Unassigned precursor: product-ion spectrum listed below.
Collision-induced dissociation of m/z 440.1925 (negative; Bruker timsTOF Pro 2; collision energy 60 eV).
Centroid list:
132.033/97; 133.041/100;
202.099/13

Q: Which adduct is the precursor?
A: [M+HCOO]-
Q: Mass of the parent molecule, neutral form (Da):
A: 395.1957
Q: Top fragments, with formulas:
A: 202.099 C11H12N3O-; 133.041 C7H5N2O-
Q: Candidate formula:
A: C21H25N5O3
Q: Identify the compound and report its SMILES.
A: c1cccc2nc(N3CCN(C(=O)NCc4ccc(OC(C)C)nc4)CC3)oc12
